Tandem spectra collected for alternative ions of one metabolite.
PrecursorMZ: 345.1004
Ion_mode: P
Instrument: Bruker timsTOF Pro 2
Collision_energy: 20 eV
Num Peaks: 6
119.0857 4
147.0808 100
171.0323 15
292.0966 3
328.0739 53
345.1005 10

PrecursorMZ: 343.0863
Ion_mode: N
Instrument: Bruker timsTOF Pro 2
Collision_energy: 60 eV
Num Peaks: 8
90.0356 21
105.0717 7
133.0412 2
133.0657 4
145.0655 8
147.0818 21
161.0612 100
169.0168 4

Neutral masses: 344.0931 from 345.1004 as [M+H]+; 344.0936 from 343.0863 as [M-H]-.
FORMULA	C18H17ClN2O3
FRAGMENTS	from the [M+H]+ precursor, 328.0739 C18H15ClNO3+; 292.0966 C18H14NO3+; 171.0323 C7H8ClN2O+; 147.0808 C10H11O+; 119.0857 C9H11+
NAME	N-(5-carbamoyl-2-chlorophenyl)-5,6-dimethyl-2,3-dihydro-1-benzofuran-3-carboxamide
SMILES	Cc1cc2c(cc1C)C(C(=O)Nc1cc(C(N)=O)ccc1Cl)CO2
